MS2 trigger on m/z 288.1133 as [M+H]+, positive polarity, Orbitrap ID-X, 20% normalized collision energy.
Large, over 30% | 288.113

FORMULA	C18H13N3O
PRECURSOR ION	C18H14N3O+
